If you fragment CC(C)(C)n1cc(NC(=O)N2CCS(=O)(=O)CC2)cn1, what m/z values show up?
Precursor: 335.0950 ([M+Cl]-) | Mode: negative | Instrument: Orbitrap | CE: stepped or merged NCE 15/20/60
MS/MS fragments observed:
# Small [≤ 5 %]
64.970 41.998 81.033
# Medium [5–30 %]
170.004 108.020
# Large [> 30 %]
299.118 335.095 134.028 63.962
